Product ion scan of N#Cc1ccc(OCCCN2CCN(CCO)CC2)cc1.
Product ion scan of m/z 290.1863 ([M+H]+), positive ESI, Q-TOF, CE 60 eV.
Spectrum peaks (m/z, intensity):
│ mass/charge │ I │ Annotation │
│ 102.0343 │ 100 │ C7H4N+ │
│ 70.0654 │ 96 │ C4H8N+ │
│ 97.0763 │ 95 │ C5H9N2+ │
│ 132.0445 │ 42 │ C8H6NO+ │
│ 99.0918 │ 42 │ C5H11N2+ │
│ 84.0809 │ 35 │ C5H10N+ │
│ 104.0501 │ 32 │ C7H6N+ │
│ 98.0837 │ 32 │ C5H10N2+ │
│ 98.0965 │ 32 │ C6H12N+ │
│ 77.0392 │ 26 │ C6H5+ │
│ 100.0758 │ 26 │ C5H10NO+ │
│ 88.0760 │ 24 │ C4H10NO+ │
│ 113.1080 │ 16 │ C6H13N2+ │
│ 130.0407 │ 15 │  │
│ 82.0655 │ 14 │ C5H8N+ │
│ 84.0684 │ 13 │ C4H8N2+ │
Ion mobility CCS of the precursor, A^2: 174.3
